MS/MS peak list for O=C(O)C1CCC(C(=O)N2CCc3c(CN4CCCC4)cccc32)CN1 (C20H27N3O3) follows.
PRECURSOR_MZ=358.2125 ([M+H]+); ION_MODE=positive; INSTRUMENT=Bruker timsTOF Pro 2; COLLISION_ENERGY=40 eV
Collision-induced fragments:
strong (>30%): 132.0814 [C9H10N+] 128.0710 [C6H10NO2+] 160.0762 [C10H10NO+]
medium (5-30%): 203.1546 [C13H19N2+] 82.0650 [C5H8N+] 98.0603 [C5H8NO+] 134.0966 [C9H12N+] 105.0697 [C8H9+]
Ion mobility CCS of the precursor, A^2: 195.4
